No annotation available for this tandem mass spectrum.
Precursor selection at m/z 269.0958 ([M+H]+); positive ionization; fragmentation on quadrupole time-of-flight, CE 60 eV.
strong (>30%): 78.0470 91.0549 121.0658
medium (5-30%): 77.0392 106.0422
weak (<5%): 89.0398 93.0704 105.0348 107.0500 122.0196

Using [M+H]+, the arithmetic 269.0958 - 1.0073 gives 268.0885 Da for M.
Accurate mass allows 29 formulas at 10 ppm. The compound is C12H16N2O3S (+1.3 ppm, 6 rings plus double bonds).
Consistent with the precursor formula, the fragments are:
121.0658 C8H9O+, loss of C4H8N2O2S
106.0422 C7H6O+, loss of C5H11N2O2S
91.0549 C7H7+, loss of C5H10N2O3S; benzyl/tropylium
78.0470 C6H6+, loss of C6H11N2O3S
77.0392 C6H5+, loss of C6H12N2O3S; phenyl
Structure: COc1cccc(CSC(C)C(=O)NC(N)=O)c1 (C12H16N2O3S).
